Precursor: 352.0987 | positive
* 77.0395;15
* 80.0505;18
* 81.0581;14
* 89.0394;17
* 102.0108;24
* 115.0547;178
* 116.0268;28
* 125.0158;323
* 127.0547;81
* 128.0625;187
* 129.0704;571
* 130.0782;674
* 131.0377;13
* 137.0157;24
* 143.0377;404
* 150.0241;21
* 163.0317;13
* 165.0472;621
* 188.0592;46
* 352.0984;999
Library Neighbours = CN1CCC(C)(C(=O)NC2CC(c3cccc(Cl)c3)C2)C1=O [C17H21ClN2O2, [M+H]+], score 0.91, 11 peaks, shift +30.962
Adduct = [M+H]+
Neutral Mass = 351.0905
Candidate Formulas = C17H19Cl2N3O (+2.6 ppm), C14H23Cl2N3OS (-7.0 ppm), C17H18FNO4S (-7.5 ppm), C12H21ClF3NO3S (+9.0 ppm); 100 CHNOPSFCl formulas within 10 ppm
Formula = C17H19Cl2N3O
Fragments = 165.0472 C10H10Cl+, 130.0782 C10H10+, 129.0704 C10H9+
Rdbe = 9
Smiles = Cc1nn(CC(=O)NC2CC(c3ccc(Cl)cc3)C2)c(C)c1Cl
Instrument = Bruker timsTOF Pro 2
Collision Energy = stepped 20/40/60 eV
Ccs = 194.2
